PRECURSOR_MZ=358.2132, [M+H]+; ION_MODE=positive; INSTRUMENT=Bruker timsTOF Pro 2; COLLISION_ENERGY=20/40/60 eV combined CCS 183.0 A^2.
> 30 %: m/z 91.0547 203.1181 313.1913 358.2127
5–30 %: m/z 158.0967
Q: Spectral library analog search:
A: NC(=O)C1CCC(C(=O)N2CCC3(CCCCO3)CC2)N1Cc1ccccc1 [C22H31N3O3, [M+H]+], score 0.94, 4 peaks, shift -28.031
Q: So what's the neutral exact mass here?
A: 357.2052
Q: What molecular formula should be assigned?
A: C20H27N3O3
Q: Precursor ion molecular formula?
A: C20H28N3O3+
Q: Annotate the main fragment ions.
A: 313.1913 C19H25N2O2+; 203.1181 C12H15N2O+; 91.0547 C7H7+
Q: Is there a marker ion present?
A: 91.0547 = benzyl/tropylium
Q: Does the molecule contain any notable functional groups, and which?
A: amide, tertiary amine, benzene ring, pyrrolidine
Q: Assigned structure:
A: C1CC12COCCN(C(=O)C1CCC(C(N)=O)N1Cc1ccccc1)C2
